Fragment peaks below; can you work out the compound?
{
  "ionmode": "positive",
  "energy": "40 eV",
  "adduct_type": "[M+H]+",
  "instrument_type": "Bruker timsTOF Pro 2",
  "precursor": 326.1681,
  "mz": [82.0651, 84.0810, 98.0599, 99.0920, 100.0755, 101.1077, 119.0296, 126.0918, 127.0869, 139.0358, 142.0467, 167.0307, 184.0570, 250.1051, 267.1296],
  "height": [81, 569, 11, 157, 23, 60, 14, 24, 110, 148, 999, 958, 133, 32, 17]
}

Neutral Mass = 325.1602
Formula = C16H21F2N3O2
Groups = amide; primary amine; benzene ring; piperidine; aryl fluoride
Smiles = CC(=O)NC(CC(=O)N1CCCC(N)C1)c1ccc(F)cc1F
